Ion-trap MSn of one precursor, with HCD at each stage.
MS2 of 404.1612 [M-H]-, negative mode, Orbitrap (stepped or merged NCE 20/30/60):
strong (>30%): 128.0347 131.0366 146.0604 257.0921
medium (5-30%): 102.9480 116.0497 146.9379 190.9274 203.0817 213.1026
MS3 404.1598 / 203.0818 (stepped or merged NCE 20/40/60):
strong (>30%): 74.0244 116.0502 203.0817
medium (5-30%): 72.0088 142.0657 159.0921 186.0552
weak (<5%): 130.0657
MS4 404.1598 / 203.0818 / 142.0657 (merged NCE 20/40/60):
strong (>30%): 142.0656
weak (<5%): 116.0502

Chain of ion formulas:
C23H22N3O4-, minus C12H11NO2 gives C11H11N2O2-, minus CH3NO2 gives C10H8N-
Question: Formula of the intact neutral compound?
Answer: C23H23N3O4
Question: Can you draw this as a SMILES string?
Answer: COc1ccc2c(ccn2CCC(=O)NC(Cc2c[nH]c3ccccc23)C(=O)O)c1
